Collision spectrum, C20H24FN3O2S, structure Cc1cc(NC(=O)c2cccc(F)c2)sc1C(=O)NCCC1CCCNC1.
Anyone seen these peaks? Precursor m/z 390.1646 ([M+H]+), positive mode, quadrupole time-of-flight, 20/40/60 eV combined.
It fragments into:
MZ	Intensity
390.165	72
262.034	100
155.119	13
141.001	2
129.139	9
123.025	90
112.113	11
95.030	19
